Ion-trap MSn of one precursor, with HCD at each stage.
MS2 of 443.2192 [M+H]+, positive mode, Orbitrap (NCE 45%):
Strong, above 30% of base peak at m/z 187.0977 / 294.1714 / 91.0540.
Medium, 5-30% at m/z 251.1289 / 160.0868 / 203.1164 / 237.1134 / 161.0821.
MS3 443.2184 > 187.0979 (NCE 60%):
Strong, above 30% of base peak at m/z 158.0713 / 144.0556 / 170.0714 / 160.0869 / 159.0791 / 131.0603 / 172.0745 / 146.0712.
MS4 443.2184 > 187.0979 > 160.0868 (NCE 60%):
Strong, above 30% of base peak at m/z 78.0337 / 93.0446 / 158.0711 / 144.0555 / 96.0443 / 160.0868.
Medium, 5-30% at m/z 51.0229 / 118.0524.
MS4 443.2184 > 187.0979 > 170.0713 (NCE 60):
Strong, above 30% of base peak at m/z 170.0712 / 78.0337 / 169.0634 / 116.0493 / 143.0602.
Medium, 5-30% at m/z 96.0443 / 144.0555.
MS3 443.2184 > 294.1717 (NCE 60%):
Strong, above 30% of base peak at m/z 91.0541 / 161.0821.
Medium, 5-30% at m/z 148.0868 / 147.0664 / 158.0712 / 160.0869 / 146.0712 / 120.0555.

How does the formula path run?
C25H27N6O2+ -(C15H16N2O2)-> C10H11N4+ -(CHN)-> C9H10N3+
C25H27N6O2+ -(C15H16N2O2)-> C10H11N4+ -(H3N)-> C10H8N3+
C25H27N6O2+ -(C8H7NO2)-> C17H20N5+
{"formula": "C25H26N6O2", "smiles": "COc1ccc(NC(=O)N2CCC3(C2)Nc2cccnc2N=C3NCc2ccccc2)cc1"}
